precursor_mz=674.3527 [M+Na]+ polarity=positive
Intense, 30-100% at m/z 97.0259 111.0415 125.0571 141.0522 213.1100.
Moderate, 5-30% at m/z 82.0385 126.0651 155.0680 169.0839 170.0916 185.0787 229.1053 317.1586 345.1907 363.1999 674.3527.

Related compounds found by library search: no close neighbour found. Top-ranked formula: C34H53NO11. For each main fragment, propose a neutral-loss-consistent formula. 141.0522 C5H10NaO3+, 125.0571 C5H10NaO2+, 111.0415 C4H8NaO2+. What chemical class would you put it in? Benzenoids > Phenanthrenes and derivatives. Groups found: phenol, alcohol, methoxy, tertiary amine, benzene ring, piperidine. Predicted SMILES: C=CCN1CCC23c4c5ccc(O)c4OC2C(OCCOCCOCCOCCOCCOCCOCCOC)CCC3(O)C1C5. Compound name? Naloxegol. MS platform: Orbitrap ID-X. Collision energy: merged NCE 20/60.
